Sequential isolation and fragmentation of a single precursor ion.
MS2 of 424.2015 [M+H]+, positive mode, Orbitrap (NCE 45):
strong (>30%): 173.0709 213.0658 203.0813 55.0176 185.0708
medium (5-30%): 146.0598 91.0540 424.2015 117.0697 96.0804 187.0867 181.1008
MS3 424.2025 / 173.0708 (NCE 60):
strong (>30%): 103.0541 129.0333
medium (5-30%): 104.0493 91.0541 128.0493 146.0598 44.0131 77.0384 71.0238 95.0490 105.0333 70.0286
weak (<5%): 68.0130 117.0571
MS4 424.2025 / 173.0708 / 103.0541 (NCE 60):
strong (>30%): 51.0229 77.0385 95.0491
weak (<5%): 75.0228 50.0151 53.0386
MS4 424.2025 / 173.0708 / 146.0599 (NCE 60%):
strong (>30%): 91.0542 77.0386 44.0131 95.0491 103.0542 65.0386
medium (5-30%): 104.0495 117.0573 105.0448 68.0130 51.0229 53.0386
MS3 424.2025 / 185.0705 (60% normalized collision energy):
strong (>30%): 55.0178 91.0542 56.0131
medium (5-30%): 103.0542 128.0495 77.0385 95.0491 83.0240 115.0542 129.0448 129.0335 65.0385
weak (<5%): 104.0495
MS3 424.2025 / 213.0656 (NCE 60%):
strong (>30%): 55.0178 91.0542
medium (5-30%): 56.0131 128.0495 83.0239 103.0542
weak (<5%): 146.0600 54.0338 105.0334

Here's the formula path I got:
C27H26N3O2+, minus C17H17NO gives C10H9N2O+, minus C2H2N2O gives C8H7+
C27H26N3O2+, minus C17H17NO gives C10H9N2O+, minus CHN gives C9H8NO+
C27H26N3O2+, minus C16H17NO gives C11H9N2O+
C27H26N3O2+, minus C15H17N gives C12H9N2O2+
formula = C27H25N3O2
smiles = O=C(Cn1cnc(-c2ccccc2)cc1=O)NCCC(c1ccccc1)c1ccccc1
